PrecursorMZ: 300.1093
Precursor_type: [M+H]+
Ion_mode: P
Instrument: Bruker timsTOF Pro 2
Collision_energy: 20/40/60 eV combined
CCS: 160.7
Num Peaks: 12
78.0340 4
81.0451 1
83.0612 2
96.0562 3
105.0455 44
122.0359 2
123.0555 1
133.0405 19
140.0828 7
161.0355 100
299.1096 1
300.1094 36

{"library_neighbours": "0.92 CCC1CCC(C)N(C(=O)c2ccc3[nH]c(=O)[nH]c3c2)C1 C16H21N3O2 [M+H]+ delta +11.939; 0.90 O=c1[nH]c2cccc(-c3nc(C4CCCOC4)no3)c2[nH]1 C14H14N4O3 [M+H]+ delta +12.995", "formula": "C14H13N5O3", "precursor_ion": "C14H14N5O3+", "smiles": "c12cccc(-c3nc(C4CCC(=O)NC4)no3)c1[nH]c(=O)[nH]2", "name": "4-[3-(6-oxopiperidin-3-yl)-1,2,4-oxadiazol-5-yl]-2,3-dihydro-1H-1,3-benzodiazol-2-one"}
